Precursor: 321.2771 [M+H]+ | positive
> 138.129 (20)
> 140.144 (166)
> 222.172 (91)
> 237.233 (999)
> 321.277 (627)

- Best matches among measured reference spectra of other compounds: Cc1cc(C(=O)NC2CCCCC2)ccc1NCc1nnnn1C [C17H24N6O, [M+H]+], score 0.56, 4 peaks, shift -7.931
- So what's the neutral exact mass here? 320.2688
- Give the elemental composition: C17H32N6
- What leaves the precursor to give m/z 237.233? C2H4N4
- Identity: 1-[1-(1-methyl-1H-1,2,3,4-tetrazol-5-yl)ethyl]-4-[2-(2-methylpiperidin-1-yl)ethyl]piperidine
- Proposed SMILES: CC1CCCCN1CCC1CCN(C(C)c2nnnn2C)CC1
- Instrument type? Bruker timsTOF Pro 2
- Which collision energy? 20 eV
- Collision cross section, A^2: 174.1
